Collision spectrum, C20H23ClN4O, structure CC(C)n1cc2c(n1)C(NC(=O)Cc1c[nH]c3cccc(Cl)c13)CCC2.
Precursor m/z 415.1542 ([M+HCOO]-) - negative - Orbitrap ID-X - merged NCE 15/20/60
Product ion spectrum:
peak_mz: 369.1486; 164.0276; 207.0337; 144.0458; 150.0119; 170.0491; 119.0617; 44.9979; 41.9983; 146.0615
rel_int: 100; 21; 12; 7; 5; 5; 5; 4; 3; 2
label: C20H22ClN4O-; C9H7ClN-; C10H8ClN2O-; -; C8H5ClN-; -; C7H7N2-; -; CNO-; -
